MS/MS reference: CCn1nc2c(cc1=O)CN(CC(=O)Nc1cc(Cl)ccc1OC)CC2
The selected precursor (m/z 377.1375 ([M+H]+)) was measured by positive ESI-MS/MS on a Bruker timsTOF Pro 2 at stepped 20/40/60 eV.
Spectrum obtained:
ms2 = [(122.0703,5.8,"C6H8N3+"),(150.0667,15.1,"C7H8N3O+"),(163.0834,6.5),(164.0829,5.9),(178.0979,8.0,"C9H12N3O+"),(179.1057,26.1),(192.1137,100.0,"C10H14N3O+"),(377.1378,18.2,"C18H22ClN4O3+")]
CCS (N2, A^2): 202.0
